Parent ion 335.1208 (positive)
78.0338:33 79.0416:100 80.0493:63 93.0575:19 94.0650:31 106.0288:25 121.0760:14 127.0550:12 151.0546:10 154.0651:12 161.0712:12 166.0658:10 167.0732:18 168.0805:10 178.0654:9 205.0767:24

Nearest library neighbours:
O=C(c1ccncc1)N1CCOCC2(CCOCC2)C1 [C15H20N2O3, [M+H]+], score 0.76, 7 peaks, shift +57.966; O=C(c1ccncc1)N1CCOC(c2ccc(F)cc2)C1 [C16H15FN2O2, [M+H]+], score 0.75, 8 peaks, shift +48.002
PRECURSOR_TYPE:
[M+H]+
Neutral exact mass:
334.1129
Formula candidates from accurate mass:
C17H16F2N2O3 (+1.9 ppm), C11H17F2N6O2P (+5.0 ppm), C9H21ClF2N6OS (-5.7 ppm), C12H22F4N2S2 (-7.6 ppm); 75 CHNOPSFCl formulas within 10 ppm
Which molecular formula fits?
C17H16F2N2O3
How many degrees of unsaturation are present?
10
Compound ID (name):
2-[3-(difluoromethoxy)phenyl]-4-(pyridine-4-carbonyl)morpholine
What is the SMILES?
O=C(c1ccncc1)N1CCOC(c2cccc(OC(F)F)c2)C1
Which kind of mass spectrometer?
Bruker timsTOF Pro 2
CE:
60 eV
CCS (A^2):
172.2
